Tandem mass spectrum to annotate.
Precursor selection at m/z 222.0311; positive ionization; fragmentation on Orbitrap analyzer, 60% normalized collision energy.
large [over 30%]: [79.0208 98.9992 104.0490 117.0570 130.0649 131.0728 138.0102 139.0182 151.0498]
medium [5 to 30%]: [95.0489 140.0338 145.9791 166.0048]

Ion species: [M+H-H2O]+. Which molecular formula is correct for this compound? C11H10ClNO3. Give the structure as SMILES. O=C(O)c1cc(N2CCCC2=O)ccc1Cl. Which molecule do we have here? 2-CHLORO-5-(2-OXOPYRROLIDIN-1-YL)BENZOIC ACID.
